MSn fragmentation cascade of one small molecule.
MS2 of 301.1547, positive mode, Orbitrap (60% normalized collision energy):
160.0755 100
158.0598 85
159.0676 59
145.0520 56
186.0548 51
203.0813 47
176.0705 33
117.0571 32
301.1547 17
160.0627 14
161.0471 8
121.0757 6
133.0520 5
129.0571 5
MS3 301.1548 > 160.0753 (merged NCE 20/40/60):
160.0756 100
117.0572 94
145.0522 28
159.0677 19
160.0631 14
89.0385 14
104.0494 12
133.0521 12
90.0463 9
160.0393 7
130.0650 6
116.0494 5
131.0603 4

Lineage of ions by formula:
C17H21N2O3+ -(C7H11NO2)-> C10H10NO+
adduct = [M+H]+
formula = C17H20N2O3
smiles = COc1ccc2nccc(C(=O)NCC3CCOCC3)c2c1
